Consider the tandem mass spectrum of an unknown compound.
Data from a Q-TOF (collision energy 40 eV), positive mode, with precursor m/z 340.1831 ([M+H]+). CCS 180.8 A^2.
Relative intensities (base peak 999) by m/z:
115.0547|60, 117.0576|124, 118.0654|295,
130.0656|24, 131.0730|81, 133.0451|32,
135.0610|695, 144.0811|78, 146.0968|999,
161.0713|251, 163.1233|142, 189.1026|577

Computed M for [M+H]+: 340.1831 - 1.0073 = 339.1758
formula_candidates=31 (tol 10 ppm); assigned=C20H22FN3O; error=+3.3 ppm; rdbe=11
So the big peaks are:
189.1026 C11H13N2O+, loss of C9H10FN
163.1233 C10H15N2+, loss of C10H8FNO
161.0713 C9H9N2O+, loss of C11H14FN
146.0968 C10H12N+, loss of C10H11FN2O
144.0811 C10H10N+, loss of C10H13FN2O
135.0610 C9H8F+, loss of C11H15N3O
131.0730 C9H9N+, loss of C11H14FN2O
118.0654 C8H8N+, loss of C12H15FN2O
117.0576 C8H7N+, loss of C12H16FN2O
Each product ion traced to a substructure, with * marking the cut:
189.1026 *C(=O)NCC1(c2ccccn2)CCC1
163.1233 *NCC1(c2ccccn2)CCC1
146.0968 *CC1(c2ccccn2)CCC1
144.0811 *CC1(c2ccccn2)CCC1
Formula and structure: C20H22FN3O; c1ccc(C2(CNC(=O)NC3CCc4cc(F)ccc43)CCC2)nc1
Stereochemistry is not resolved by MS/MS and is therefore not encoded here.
